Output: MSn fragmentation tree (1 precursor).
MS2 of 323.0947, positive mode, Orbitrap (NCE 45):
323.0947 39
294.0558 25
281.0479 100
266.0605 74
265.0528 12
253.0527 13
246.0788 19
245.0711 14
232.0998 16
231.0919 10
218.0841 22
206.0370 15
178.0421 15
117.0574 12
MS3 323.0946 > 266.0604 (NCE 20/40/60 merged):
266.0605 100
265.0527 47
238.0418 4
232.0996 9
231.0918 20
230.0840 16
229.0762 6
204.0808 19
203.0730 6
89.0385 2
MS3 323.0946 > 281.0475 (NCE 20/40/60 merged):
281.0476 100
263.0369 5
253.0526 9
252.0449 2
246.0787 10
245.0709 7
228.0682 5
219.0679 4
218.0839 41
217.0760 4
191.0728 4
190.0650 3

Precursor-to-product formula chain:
C19H16ClN2O+ -(C3H6)-> C16H10ClN2O+
Ion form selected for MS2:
[M+H-H2O]+
Which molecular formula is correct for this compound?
C19H17ClN2O2
Compound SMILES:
CCCN1C(=O)C(O)(c2c[nH]c3ccccc23)c2cc(Cl)ccc21
